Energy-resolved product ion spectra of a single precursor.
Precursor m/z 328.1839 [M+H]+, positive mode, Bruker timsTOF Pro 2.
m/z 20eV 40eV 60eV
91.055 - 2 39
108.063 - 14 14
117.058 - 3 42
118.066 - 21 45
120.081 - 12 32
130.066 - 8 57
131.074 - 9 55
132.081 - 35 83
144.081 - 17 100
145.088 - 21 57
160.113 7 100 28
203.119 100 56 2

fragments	203.119 C9H16FN2O2+, 145.088 C10H11N+, 118.066 C5H9FNO+, 117.058 C8H7N+, 108.063 C4H8F2N+, 91.055 C4H8FO+
formula	C16H23F2N3O2
smiles	CN1CCC(CNC(=O)N(CCO)CC(F)F)c2ccccc21
